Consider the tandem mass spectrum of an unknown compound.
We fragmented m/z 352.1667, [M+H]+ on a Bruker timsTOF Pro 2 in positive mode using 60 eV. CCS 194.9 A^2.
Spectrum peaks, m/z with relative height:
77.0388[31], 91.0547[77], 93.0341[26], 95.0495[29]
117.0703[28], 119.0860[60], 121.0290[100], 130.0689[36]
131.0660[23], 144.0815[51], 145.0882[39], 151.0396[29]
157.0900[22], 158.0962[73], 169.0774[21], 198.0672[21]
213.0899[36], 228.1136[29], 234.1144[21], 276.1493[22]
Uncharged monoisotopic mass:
351.1583
What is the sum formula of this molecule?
C20H21N3O3
How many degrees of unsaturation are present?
12
Candidate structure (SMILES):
Cc1cc(C)c(-c2cc(NC(=O)c3occ4c3CCOC4)[nH]n2)cc1C
